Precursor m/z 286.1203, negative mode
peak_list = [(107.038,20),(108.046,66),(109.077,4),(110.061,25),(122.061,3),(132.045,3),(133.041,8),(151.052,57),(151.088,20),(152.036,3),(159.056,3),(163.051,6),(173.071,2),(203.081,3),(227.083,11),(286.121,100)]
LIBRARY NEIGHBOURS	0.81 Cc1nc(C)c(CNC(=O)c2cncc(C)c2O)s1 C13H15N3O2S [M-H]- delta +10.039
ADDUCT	[M-H]-
FORMULA	C15H17N3O3
SMILES	Cc1cc(C2CCCN2C(=O)c2cncc(C)c2O)on1
INSTRUMENT	Bruker timsTOF Pro 2
COLLISION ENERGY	stepped 20/40/60 eV
CCS	168.9
